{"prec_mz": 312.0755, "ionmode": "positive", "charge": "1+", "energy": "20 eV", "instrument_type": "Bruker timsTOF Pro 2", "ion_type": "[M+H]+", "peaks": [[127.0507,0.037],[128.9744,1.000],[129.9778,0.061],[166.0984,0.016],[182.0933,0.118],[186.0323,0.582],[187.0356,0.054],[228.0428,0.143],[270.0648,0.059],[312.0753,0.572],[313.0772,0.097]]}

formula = C13H14ClN3O4
name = (2R,6R)-4-(2-chlorofuran-3-carbonyl)-2-methyl-6-(5-methyl-1,3,4-oxadiazol-2-yl)morpholine
smiles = C(=O)(c1ccoc1Cl)N1CC(C)OC(c2nnc(C)o2)C1
